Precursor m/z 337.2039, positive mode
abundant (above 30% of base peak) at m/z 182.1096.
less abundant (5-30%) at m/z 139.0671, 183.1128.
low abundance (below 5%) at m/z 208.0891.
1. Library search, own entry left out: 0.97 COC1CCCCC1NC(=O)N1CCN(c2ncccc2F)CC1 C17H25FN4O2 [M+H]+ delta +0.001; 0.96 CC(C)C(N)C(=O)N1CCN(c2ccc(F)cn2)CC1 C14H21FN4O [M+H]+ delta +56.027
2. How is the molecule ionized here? [M+H]+
3. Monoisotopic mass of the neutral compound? 336.1962
4. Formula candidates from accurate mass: C10H25FN10S (-0.6 ppm), C17H25FN4O2 (+1.4 ppm), C12H26ClFN8 (+3.9 ppm), C14H29FN4O2S (-8.6 ppm); 25 CHNOPSFCl formulas within 10 ppm
5. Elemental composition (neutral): C17H25FN4O2
6. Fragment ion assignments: 182.1096 C9H13FN3+; 139.0671 C7H8FN2+
7. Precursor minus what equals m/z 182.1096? C8H13NO2
8. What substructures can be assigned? methoxy, urea, pyridine, piperazine, aryl fluoride
9. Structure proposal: COC1CCC(NC(=O)N2CCN(c3ncccc3F)CC2)CC1
10. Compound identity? 4-(3-fluoropyridin-2-yl)-N-(4-methoxycyclohexyl)piperazine-1-carboxamide
11. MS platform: Bruker timsTOF Pro 2
12. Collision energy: 20 eV
13. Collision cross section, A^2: 176.9
